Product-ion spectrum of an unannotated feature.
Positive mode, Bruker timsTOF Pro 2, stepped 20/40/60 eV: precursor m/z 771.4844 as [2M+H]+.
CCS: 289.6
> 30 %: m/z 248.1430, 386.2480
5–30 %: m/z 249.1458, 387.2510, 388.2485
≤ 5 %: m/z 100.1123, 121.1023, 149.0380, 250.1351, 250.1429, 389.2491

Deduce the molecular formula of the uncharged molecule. C19H35N3O3S. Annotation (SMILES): C1CCCCC1CCC(=O)N1CCN(S(=O)(=O)N2CCCCCC2)CC1.
